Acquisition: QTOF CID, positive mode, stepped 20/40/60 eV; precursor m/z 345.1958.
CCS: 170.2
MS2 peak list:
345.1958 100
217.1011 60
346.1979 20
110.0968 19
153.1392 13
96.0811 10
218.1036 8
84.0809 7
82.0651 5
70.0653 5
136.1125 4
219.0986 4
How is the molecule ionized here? [M+H]+. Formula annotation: C15H28N4O3S. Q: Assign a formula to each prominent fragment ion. 217.1011 C9H17N2O2S+, 153.1392 C9H17N2+, 136.1125 C9H14N+, 110.0968 C7H12N+, 96.0811 C6H10N+, 84.0809 C5H10N+, 82.0651 C5H8N+, 70.0653 C4H8N+. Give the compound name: 3-[(2-methoxyethyl)[(6-methyl-decahydro-1,6-naphthyridin-1-yl)sulfonyl]amino]propanenitrile. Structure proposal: COCCN(CCC#N)S(=O)(=O)N1CCCC2CN(C)CCC21.
